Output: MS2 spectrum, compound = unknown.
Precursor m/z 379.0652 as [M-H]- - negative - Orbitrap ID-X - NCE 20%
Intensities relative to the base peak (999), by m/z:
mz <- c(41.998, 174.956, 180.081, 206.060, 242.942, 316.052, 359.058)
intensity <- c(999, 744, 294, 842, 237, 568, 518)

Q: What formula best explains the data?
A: C21H14ClFN2O2
Q: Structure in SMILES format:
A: O=C(NC(=O)c1c(F)cccc1Cl)NC1c2ccccc2-c2ccccc21
